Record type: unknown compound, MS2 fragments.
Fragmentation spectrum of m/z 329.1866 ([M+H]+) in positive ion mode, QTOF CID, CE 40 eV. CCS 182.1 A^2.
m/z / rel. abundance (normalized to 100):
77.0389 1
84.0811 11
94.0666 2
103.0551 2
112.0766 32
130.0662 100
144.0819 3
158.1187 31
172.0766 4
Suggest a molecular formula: C19H24N2O3. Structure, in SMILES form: C(=O)(CCc1c[nH]c2ccccc12)N1CCC(C(=O)OCC)CC1. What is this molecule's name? ethyl 1-[3-(1H-indol-3-yl)propanoyl]piperidine-4-carboxylate.
